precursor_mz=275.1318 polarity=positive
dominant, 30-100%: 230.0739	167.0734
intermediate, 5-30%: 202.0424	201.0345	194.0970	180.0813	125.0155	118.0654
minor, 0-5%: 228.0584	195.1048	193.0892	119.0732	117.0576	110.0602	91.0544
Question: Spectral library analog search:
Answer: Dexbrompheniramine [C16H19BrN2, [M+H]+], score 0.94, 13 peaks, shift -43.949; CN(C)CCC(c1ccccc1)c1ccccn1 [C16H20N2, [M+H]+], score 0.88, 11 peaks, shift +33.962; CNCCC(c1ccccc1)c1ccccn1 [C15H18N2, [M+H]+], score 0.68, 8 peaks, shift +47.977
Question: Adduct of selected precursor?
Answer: [M+H]+
Question: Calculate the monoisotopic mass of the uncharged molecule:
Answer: 274.1237
Question: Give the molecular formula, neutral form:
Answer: C16H19ClN2
Question: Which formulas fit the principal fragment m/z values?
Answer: 230.0739 C14H13ClN+; 201.0345 C12H8ClN+; 167.0734 C12H9N+
Question: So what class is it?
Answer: Organoheterocyclic compounds > Pyridines and derivatives > Pheniramines
Question: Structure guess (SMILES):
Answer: CN(C)CCC(c1ccc(Cl)cc1)c1ccccn1
Question: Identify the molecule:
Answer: Dexchlorpheniramine
Question: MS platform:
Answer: Orbitrap ID-X
Question: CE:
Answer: 60% (normalized)
